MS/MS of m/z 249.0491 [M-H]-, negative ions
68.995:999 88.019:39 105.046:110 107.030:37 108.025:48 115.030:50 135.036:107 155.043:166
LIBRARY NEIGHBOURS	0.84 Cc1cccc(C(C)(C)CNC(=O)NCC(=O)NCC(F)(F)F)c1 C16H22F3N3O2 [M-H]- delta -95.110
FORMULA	C9H9F3N2O3
SMILES	O=C(O)Cn1nc(C(F)(F)F)c2c1CCOC2
INSTRUMENT	Orbitrap ID-X
COLLISION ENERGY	60% (normalized)
